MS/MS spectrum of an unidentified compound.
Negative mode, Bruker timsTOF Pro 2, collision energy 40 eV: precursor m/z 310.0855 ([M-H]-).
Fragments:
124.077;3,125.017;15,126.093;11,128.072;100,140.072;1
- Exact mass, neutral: 311.0924
- Parent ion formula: C15H17ClNO4-
- What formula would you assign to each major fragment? 128.072 C6H10NO2-, 126.093 C7H12NO-, 125.017 C7H6Cl-
- What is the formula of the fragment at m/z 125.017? C7H6Cl-
- What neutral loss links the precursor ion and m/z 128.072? C9H7ClO2
- Formula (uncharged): C15H18ClNO4
- Rings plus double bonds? 7
- What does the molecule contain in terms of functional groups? carboxylic acid, amide, benzene ring, piperidine, aryl chloride
- Proposed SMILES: C(OCC(=O)N1CCCCC1C(=O)O)c1ccccc1Cl
